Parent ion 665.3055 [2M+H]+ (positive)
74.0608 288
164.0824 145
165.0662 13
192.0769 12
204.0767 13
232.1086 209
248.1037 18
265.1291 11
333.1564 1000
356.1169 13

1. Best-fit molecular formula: C16H20N4O4
2. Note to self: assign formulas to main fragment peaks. 232.1086 C12H14N3O2+, 164.0824 C8H10N3O+, 74.0608 C3H8NO+
3. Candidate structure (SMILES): COCC(N)C(=O)Nc1ccc(OCc2noc(C3CC3)n2)cc1
4. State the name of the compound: 2-amino-N-{4-[(5-cyclopropyl-1,2,4-oxadiazol-3-yl)methoxy]phenyl}-3-methoxypropanamide
5. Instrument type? Bruker timsTOF Pro 2
6. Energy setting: 20/40/60 eV combined
7. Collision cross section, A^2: 264.5
